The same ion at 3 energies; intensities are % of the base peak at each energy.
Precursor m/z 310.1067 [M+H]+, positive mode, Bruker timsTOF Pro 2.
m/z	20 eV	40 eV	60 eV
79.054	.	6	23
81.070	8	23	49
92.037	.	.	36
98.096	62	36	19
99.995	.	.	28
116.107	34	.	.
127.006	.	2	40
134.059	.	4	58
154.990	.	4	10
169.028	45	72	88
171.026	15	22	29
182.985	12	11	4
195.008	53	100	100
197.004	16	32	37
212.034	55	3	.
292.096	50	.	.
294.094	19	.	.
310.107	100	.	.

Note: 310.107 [C13H17ClN5O2+] is the top peak at low CE, replaced by 195.008 [C7H4ClN4O+] once the energy is high.
Q: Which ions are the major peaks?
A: 292.096 C13H15ClN5O+; 212.034 C7H7ClN5O+; 195.008 C7H4ClN4O+; 169.028 C6H6ClN4+; 116.107 C6H14NO+; 98.096 C6H12N+; 92.037 C5H4N2+; 81.070 C6H9+
Q: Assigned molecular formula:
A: C13H16ClN5O2
Q: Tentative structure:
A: O=C(Nc1nc2ccc(Cl)cn2n1)NC1CCCCC1O
